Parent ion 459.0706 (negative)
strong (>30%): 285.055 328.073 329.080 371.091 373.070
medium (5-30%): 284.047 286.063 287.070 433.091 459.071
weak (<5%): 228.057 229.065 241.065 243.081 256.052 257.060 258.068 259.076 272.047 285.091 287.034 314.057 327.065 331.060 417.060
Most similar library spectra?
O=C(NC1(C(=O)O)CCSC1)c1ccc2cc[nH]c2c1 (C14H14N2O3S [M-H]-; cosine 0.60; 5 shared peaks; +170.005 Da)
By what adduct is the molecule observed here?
[M-H]-
Formula:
C25H16O9
Interpreted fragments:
373.070 C22H13O6-, 371.091 C23H15O5-, 329.080 C21H13O4-, 328.073 C21H12O4-
Precursor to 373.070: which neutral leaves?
C3H2O3
Class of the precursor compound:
1-benzopyrans
List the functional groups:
carboxylic acid, ester, lactone, benzene ring
Exam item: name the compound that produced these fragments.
5-Carboxyfluorescein diacetate
Translate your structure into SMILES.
CC(=O)Oc1ccc2c(c1)Oc1cc(OC(C)=O)ccc1C21OC(=O)c2cc(C(=O)O)ccc21
MS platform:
Orbitrap ID-X, MSn scans merged into one pseudo-MS2
Energy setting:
stepped or merged NCE 20/30/40/60
